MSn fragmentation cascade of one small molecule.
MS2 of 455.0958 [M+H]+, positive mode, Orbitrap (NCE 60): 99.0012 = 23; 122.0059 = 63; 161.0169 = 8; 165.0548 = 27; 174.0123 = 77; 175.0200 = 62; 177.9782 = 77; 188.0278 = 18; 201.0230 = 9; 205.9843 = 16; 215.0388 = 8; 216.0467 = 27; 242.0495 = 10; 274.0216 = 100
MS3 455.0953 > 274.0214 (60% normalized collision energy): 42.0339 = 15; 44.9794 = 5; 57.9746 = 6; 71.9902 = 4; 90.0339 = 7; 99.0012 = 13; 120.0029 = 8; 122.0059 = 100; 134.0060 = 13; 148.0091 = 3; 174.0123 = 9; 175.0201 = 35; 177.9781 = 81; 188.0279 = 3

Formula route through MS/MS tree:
C20H19N6O3S2+ -(C9H11NO3)-> C11H8N5S2+
Question: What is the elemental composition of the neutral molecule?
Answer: C20H18N6O3S2
Question: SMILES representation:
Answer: COc1cccc(OC)c1C(=O)NC(=S)Nc1cccc(-c2nn3c(C)nnc3s2)c1
